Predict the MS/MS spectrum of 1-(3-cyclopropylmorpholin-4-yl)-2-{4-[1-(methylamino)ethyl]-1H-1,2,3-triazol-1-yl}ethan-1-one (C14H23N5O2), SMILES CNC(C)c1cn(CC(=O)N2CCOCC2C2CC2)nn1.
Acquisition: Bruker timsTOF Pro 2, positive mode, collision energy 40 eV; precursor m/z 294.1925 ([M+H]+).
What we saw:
151.088:76 140.108:57[C8H14NO+] 136.064:100[C5H6N5+] 126.092:66[C7H12NO+] 124.076:81[C7H10NO+] 111.056:34 98.060:27[C5H8NO+] 96.081:33[C6H10N+] 86.060:44[C4H8NO+] 85.053:83 82.066:35[C5H8N+] 80.050:53[C5H6N+]
Ion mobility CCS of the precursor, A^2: 180.0
